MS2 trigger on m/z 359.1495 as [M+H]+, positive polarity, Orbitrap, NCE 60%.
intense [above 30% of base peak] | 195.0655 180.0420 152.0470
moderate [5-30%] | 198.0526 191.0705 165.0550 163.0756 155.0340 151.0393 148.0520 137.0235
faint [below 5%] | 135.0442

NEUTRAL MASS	358.1416
PRECURSOR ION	C20H23O6+
DIAGNOSTIC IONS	135.0442 = methylenedioxybenzyl or methoxybenzoyl
FORMULA	C20H22O6
NAME	3,4,2',4',6'-PENTAMETHOXYCHALCONE
SMILES	COc1cc(OC)c(C(=O)C=Cc2ccc(OC)c(OC)c2)c(OC)c1
